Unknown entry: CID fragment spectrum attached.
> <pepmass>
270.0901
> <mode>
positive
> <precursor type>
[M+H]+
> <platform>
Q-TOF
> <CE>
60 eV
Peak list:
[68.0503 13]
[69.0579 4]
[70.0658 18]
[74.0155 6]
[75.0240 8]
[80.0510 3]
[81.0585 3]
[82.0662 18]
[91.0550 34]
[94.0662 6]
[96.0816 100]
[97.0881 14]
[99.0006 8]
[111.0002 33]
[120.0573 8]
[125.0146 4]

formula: C13H16ClNO3
smiles: O=C(O)C1CCCN1CCOc1ccc(Cl)cc1
